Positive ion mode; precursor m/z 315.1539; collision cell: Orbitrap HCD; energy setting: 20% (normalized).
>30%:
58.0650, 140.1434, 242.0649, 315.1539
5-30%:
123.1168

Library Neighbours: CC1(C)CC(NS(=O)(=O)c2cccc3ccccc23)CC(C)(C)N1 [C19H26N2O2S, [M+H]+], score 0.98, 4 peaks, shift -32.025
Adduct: [M+H]+
Candidate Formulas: C15H23FN2O2S (+0.6 ppm), C15H20F6 (-0.9 ppm), C9H23ClN6O4 (-1.0 ppm), C17H27ClOS (-1.6 ppm), C13H28FO3PS (-4.6 ppm); 18 CHNOPSFCl formulas within 5 ppm
Formula: C15H23FN2O2S
Fragments: 242.0649 C11H13FNO2S+; 140.1434 C9H18N+; 123.1168 C9H15+; 58.0650 C3H8N+
Smiles: CC1(C)CC(NS(=O)(=O)c2ccccc2F)CC(C)(C)N1
